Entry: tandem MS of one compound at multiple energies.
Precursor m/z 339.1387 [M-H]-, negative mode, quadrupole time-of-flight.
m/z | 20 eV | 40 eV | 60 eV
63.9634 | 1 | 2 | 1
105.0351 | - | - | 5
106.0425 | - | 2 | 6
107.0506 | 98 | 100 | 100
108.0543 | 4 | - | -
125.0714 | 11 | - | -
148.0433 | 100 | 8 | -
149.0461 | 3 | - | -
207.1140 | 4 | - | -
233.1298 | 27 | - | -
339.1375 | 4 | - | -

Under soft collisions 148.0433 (C5H10NO2S-) leads; under hard collisions 107.0506 (C7H7O-) leads.
Question: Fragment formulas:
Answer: 233.1298 C13H17N2O2-, 148.0433 C5H10NO2S-, 125.0714 C6H9N2O-, 107.0506 C7H7O-
Question: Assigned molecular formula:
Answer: C16H24N2O4S
Question: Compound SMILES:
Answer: Cc1ccc(OC(C)CNC(=O)N2CCS(=O)(=O)CC2C)cc1
Question: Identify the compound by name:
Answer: 3-methyl-N-[2-(4-methylphenoxy)propyl]-1,1-dioxo-1lambda6-thiomorpholine-4-carboxamide
